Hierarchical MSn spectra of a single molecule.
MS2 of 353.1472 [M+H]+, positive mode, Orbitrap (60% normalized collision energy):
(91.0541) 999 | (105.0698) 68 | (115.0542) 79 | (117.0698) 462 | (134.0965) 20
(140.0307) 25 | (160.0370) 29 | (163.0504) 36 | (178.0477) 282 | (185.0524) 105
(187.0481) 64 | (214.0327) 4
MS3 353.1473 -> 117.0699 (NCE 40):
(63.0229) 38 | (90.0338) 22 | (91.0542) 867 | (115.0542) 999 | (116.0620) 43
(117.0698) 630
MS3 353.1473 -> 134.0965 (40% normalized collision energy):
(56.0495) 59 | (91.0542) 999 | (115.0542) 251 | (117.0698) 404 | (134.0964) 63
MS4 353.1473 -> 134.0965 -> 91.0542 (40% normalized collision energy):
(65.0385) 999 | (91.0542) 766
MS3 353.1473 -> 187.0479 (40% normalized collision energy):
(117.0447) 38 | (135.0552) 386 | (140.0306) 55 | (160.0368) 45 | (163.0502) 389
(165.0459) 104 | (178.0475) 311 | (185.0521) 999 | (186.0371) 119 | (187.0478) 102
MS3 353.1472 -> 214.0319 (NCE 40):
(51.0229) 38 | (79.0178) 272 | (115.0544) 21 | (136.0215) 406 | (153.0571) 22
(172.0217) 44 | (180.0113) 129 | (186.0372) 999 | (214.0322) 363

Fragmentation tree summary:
C18H20F3N2O2+ -(C9H11F3N2O2)-> C9H9+
C18H20F3N2O2+ -(C9H8F3NO2)-> C9H12N+ -(C2H5N)-> C7H7+
C18H20F3N2O2+ -(C10H14O2)-> C8H6F3N2+
formula: C18H19F3N2O2
smiles: COCC(Cc1ccccc1)NC(=O)Cc1cccc(C(F)(F)F)n1
